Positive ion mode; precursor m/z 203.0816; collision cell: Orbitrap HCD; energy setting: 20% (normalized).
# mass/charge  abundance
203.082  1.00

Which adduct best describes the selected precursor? [M+H]+. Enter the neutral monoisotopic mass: 202.0742. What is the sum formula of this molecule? C11H10N2O2. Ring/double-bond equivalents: 8.
